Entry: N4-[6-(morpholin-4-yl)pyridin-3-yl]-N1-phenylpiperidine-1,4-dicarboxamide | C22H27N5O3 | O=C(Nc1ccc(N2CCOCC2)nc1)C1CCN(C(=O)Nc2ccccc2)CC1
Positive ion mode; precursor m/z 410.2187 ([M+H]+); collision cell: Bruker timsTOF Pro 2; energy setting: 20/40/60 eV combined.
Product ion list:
        mass       I(rel)   assignment
======================================
     67.0548            3        C5H7+
     84.0812           30      C5H10N+
     94.0655            7       C6H8N+
    110.0607            3      C6H8NO+
    112.0763          100     C6H10NO+
    134.0715            3      C7H8N3+
    136.0870            9     C7H10N3+
    162.0667           13     C8H8N3O+
    178.0978           27    C9H12N3O+
    180.1133           23    C9H14N3O+
    192.1135            9   C10H14N3O+
    206.0927           59  C10H12N3O2+
    274.1549           12  C15H20N3O2+
    291.1811            3  C15H23N4O2+
    317.1610           37  C16H21N4O3+
    410.2192           90  C22H28N5O3+
CCS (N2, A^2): 190.7
